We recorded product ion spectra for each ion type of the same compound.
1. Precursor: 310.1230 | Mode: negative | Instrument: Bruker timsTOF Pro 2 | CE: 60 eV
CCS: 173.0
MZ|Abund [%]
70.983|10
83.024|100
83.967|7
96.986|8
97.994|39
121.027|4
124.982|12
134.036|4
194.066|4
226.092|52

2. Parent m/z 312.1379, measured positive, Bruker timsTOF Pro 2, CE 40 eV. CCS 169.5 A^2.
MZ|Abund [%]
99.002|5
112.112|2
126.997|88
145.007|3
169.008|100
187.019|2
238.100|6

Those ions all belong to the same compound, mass 311.1303 from 310.1230 as [M-H]-; 311.1306 from 312.1379 as [M+H]+.
formula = C14H21N3O3S
fragments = from the [M+H]+ precursor, 238.100 C11H16N3OS+, 169.008 C6H5N2O2S+, 126.997 C4H3N2OS+, 99.002 C3H3N2S+
smiles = COCC1CCCCN(C(=O)c2csc(NC(C)=O)n2)C1
name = N-{4-[3-(methoxymethyl)azepane-1-carbonyl]-1,3-thiazol-2-yl}acetamide
